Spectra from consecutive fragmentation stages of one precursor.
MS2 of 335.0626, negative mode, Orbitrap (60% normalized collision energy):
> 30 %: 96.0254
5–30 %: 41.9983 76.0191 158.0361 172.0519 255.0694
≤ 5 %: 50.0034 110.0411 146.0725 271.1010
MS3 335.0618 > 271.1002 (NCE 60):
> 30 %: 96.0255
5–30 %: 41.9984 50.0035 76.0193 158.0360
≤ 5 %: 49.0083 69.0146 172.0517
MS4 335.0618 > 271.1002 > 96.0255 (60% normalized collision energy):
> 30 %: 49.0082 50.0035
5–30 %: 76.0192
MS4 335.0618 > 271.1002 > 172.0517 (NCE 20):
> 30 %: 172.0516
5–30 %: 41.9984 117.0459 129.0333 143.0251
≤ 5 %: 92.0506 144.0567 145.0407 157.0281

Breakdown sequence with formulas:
C14H12FN4O3S- -(O2S)-> C14H12FN4O- -(C9H9N3O)-> C5H3FN-
What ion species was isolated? [M-H]-. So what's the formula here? C14H13FN4O3S. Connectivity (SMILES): C(=O)(Nc1ccc2c(c1)N(C)S(=O)(=O)N2C)c1cncc(F)c1.
